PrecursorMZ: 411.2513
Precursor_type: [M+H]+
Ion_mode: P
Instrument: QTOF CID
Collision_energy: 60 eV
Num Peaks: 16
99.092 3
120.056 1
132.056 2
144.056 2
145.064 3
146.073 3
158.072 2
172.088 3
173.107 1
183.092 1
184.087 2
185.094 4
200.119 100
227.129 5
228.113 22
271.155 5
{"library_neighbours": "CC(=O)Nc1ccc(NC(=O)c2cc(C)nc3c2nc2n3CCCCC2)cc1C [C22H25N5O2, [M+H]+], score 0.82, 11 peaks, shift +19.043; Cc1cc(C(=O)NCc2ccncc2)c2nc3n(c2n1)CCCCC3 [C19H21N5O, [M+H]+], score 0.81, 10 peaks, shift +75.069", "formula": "C22H30N6O2", "fragments": "271.155 C15H19N4O+, 228.113 C13H14N3O+, 227.129 C13H15N4+, 200.119 C12H14N3+, 172.088 C10H10N3+", "smiles": "Cc1cc(C(=O)N2CCN(CC(=O)NC3CC3)CC2)c2nc3n(c2n1)CCCCC3"}
